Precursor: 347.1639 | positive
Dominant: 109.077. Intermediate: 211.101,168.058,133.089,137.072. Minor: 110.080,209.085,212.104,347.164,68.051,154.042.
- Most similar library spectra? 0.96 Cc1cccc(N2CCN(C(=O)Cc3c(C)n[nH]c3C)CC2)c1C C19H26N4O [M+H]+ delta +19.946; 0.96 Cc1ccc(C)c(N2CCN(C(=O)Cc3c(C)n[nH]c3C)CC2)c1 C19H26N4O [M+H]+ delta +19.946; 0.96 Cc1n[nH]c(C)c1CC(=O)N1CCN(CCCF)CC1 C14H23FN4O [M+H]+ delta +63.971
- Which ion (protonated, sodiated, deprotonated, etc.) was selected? [M+H]+
- Write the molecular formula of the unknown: C18H23ClN4O
- Assign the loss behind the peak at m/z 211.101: C7H8N2O
- how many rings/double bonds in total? 9
- Assigned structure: Cc1n[nH]c(C)c1CC(=O)N1CCN(c2cccc(Cl)c2C)CC1
- MS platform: Bruker timsTOF Pro 2
- CE: 40 eV
- CCS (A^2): 197.3
